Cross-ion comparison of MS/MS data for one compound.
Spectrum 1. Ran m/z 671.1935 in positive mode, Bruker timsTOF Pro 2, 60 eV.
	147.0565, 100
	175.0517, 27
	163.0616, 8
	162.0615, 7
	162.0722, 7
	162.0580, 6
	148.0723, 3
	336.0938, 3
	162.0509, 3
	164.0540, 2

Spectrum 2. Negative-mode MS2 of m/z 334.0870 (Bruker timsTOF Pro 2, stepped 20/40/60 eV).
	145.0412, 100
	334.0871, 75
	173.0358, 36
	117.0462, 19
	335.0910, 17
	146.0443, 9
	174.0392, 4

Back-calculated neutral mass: 335.0931 from 671.1935 as [2M+H]+, 335.0943 from 334.0870 as [M-H]-.
1. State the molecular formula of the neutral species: C15H17N3O4S
2. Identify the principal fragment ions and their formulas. from the [2M+H]+ precursor, 175.0517 C9H7N2O2+, 162.0580 C6H12NO2S+, 147.0565 C8H7N2O+
3. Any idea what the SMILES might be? O=S1(=O)CCC2CN(C(=O)Cn3c(=O)[nH]c4ccccc43)CC21
